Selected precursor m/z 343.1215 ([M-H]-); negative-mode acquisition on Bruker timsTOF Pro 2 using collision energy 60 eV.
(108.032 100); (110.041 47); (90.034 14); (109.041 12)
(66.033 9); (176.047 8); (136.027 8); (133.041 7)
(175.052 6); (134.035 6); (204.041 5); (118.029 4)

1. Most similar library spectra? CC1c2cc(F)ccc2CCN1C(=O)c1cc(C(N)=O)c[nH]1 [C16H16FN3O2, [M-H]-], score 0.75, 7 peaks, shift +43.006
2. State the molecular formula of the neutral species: C17H17FN4O3
3. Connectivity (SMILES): CN(C(=O)c1cc(C(N)=O)c[nH]1)C1CCN(c2ccccc2F)C1=O
